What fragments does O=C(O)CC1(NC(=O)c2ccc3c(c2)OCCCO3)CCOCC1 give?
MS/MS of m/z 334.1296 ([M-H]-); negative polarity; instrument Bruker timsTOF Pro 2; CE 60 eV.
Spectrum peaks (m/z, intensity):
data = {77.041: 11, 105.037: 15, 108.022: 32, 111.045: 44, 121.029: 29, 121.067: 7, 149.022: 3, 149.060: 100, 174.053: 13, 174.057: 5, 191.072: 9, 192.065: 16, 244.099: 5}
CCS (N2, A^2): 186.4
